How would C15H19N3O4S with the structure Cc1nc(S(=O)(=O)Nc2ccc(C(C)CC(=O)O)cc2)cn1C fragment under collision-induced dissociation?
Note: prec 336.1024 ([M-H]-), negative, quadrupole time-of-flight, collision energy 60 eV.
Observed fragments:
63.962; 7 [O2S-]
91.043; 7 [C6H5N-]
95.025; 65
95.061; 100 [C5H7N2-]
118.068; 9 [C8H8N-]
132.082; 49 [C9H10N-]
143.063; 17
158.099; 5
159.025; 19
165.022; 9
170.073; 19
276.080; 37 [C13H14N3O2S-]
CCS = 180.0
